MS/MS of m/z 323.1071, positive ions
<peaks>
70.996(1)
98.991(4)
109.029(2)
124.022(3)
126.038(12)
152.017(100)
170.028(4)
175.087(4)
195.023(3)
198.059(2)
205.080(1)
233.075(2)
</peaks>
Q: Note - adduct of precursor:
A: [M+H]+
Q: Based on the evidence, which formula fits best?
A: C15H18N2O4S
Q: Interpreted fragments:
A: 195.023 C8H7N2O2S+; 170.028 C7H8NO2S+; 152.017 C7H6NOS+; 126.038 C6H8NS+; 124.022 C6H6NS+
Q: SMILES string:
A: CCOC(=O)c1nc(CCNC(=O)c2ccc(C)o2)sc1C
Q: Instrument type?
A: Bruker timsTOF Pro 2
Q: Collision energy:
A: 40 eV
Q: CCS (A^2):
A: 175.1
